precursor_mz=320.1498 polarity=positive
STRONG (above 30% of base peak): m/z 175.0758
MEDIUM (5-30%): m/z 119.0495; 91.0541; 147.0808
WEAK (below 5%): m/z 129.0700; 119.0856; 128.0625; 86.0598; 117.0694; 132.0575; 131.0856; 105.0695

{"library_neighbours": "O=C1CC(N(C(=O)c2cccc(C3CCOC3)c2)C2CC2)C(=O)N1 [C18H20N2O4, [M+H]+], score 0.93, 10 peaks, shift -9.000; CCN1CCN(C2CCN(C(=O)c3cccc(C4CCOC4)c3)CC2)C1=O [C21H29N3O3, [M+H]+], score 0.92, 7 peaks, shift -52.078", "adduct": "[M+H]+", "neutral_mass": "319.1420", "formula": "C17H21NO5", "diagnostic_ions": "91.0541 = benzyl/tropylium", "groups": "carboxylic acid; amide; benzene ring; morpholine", "smiles": "O=C(O)CC1COCCN1C(=O)c1cccc(C2CCOC2)c1", "instrument": "Bruker timsTOF Pro 2", "collision_energy": "40 eV", "ccs": "172.4"}
